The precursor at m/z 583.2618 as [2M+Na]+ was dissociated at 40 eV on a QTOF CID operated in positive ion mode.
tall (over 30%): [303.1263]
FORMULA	C13H20N4OS
